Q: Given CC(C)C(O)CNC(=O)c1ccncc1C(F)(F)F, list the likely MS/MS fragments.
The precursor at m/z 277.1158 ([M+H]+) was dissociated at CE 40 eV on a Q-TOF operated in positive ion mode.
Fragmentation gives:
mz_values = [101.0200, 128.0311, 144.0261, 147.0295, 148.0372, 149.0522, 162.0529, 175.0246, 175.0484, 189.0643, 203.0430, 231.1119]
intensity_values = [3, 9, 5, 30, 100, 4, 3, 2, 2, 5, 4, 2]
Ion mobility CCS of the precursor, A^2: 164.2
